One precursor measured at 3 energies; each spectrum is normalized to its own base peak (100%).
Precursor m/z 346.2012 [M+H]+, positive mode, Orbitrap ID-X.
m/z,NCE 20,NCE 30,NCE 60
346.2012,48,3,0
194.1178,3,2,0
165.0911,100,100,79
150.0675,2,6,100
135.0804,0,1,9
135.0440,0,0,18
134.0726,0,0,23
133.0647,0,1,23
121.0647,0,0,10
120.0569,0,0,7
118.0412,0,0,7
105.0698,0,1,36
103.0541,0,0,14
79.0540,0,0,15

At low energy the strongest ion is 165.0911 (C10H13O2+), but at high energy 150.0675 (C9H10O2+) outgrows it.
What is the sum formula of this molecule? C20H27NO4. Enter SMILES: COc1ccc(CCNCC(O)COc2cccc(C)c2)cc1OC. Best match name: Bevantolol.
